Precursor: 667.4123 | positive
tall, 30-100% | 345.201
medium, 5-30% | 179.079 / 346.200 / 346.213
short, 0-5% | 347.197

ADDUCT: [2M+Na]+
FORMULA: C15H26N6O2
PRECURSOR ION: C30H52N12NaO4+
FRAGMENTS: 345.201 C15H26N6NaO2+, 179.079 C7H12N2NaO2+
SMILES: n1(C)cc(N2CCN(C(=O)NC(C)C(=O)N(C)CC)CC2)cn1
INSTRUMENT: Bruker timsTOF Pro 2
COLLISION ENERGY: 40 eV
CCS: 264.4
